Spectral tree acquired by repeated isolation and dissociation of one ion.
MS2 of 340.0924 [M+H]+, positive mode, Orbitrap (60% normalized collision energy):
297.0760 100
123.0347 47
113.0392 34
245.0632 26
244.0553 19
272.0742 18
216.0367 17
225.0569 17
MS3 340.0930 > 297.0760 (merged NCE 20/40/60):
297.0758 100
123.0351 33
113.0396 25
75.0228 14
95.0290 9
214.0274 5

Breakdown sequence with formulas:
C13H10F4N7+ -(HN3)-> C13H9F4N4+
formula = C13H9F4N7
smiles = c1(F)ccc(-n2nnnc2-c2cnc(NC)nc2C(F)(F)F)cc1
